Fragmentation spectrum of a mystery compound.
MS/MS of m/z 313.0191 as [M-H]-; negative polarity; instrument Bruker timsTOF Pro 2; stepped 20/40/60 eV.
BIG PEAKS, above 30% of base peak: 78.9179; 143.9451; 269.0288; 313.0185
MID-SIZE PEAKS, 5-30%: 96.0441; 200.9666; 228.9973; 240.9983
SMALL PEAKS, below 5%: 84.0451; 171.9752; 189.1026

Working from [M-H]-: M = 313.0191 + 1.0073 = 314.0264 Da.
Allowing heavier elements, C12H15BrN2O3 fits at -0.7 ppm (RDBE 6).
Fragments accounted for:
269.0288 C11H14BrN2O-, loss of carbon dioxide (CO2)
240.9983 C9H10BrN2O-, loss of C3H4O2
228.9973 C8H10BrN2O-, loss of C4H4O2
143.9451 C4H3BrN-, loss of C8H11NO3
78.9179 Br-, loss of C12H14N2O3; bromide
Cleaved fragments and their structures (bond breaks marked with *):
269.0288 *CN(C(=O)c1cc(Br)cn1CC)C1CC1
228.9973 *CN(*)C(=O)c1cc(Br)cn1CC
143.9451 *c1cc(Br)cn1*
Structure: CCn1cc(Br)cc1C(=O)N(CC(=O)O)C1CC1 (C12H15BrN2O3).
